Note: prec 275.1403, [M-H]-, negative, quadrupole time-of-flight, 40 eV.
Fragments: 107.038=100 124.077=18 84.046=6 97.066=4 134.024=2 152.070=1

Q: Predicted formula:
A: C15H20N2O3
Q: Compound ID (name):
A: 4-(cyclopropylformamido)-N-(2-methoxyphenyl)butanamide
Q: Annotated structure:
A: COc1ccccc1NC(=O)CCCNC(=O)C1CC1
